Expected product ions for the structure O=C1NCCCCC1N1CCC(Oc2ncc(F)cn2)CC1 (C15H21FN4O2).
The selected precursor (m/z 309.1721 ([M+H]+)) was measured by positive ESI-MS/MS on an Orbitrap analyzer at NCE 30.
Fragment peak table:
strong (>30%): 84.0804 [C5H10N+] 195.1491 [C11H19N2O+]
medium (5-30%): 98.0960 [C6H12N+] 141.1019 [C7H13N2O+] 148.0754 [C9H10NO+] 167.1541 [C10H19N2+] 189.1385 309.1704 [C15H22FN4O2+]
weak (<5%): 113.1069 [C6H13N2+] 145.0758 [C9H9N2+]
